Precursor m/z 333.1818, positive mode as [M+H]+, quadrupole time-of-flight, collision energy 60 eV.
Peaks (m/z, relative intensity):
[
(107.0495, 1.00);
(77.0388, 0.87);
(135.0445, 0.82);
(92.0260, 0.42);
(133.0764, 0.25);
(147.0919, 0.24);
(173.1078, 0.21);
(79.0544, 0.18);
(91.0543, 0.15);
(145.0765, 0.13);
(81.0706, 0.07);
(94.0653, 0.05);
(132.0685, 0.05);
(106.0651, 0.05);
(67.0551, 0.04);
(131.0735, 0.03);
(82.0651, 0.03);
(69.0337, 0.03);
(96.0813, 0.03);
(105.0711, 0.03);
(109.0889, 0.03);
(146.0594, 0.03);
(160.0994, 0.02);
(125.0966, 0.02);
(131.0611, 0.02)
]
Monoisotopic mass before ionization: 332.1736
Ion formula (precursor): C18H25N2O4+
List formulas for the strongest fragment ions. 135.0445 C8H7O2+; 133.0764 C8H9N2+; 107.0495 C7H7O+; 92.0260 C6H4O+; 77.0388 C6H5+
Propose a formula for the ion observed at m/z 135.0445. C8H7O2+
Top-ranked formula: C18H24N2O4
Anyone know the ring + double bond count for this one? 8
Structure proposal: COc1cccc(C(=O)NCC(=O)NC2(C)CCOC2C2CC2)c1
